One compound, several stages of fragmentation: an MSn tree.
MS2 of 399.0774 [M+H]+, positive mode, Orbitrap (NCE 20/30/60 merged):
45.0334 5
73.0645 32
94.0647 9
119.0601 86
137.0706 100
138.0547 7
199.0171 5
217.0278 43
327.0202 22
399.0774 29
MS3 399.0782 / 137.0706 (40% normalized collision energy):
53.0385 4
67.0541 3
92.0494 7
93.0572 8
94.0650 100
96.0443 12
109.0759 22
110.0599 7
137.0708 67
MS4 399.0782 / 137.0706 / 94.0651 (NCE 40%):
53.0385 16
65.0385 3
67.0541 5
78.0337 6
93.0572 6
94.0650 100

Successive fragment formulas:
C17H20ClN2O5S+, minus C10H11ClO4S gives C7H9N2O+, minus CHNO gives C6H8N+
- Which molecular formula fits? C17H19ClN2O5S
- Annotated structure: COCC(C)Oc1ccc(Cl)cc1S(=O)(=O)NC(=O)c1ccnc(C)c1
